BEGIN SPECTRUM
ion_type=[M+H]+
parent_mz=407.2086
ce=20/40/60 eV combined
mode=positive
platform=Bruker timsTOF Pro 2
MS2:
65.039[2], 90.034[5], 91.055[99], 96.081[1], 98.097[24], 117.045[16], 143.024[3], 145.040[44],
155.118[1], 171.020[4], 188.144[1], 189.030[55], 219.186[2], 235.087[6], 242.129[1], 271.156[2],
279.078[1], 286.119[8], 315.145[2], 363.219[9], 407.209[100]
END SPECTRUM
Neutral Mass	406.2005
Precursor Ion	C23H27N4O3+
Fragments	189.030 C9H5N2O3+; 145.040 C8H5N2O+; 91.055 C7H7+
Diagnostic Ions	91.055 = benzyl/tropylium
Formula	C23H26N4O3
Rdbe	13
Groups	carboxylic acid; amide; tertiary amine; benzene ring; piperidine; pyrazole
Smiles	C(=O)(c1ccc2[nH]nc(C(=O)O)c2c1)N1CCC(CN(C)Cc2ccccc2)CC1
